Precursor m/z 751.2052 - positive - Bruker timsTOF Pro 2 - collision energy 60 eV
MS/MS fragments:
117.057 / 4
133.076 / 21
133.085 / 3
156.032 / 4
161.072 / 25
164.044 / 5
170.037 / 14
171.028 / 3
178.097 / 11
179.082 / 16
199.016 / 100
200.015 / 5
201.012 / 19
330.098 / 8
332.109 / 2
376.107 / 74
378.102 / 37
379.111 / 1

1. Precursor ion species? [2M+H]+
2. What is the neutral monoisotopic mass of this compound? 375.0986
3. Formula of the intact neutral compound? C18H18ClN3O4
4. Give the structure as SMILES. COc1ccc(C(NC(=O)C2CCc3ncncc3C2)C(=O)O)cc1Cl
